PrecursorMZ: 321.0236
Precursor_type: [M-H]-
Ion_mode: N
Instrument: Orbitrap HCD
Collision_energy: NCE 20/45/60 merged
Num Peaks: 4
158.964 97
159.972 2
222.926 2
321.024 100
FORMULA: C12H16Cl2N2O2S
SMILES: CC1CCN(S(=O)(=O)Nc2cc(Cl)cc(Cl)c2)CC1
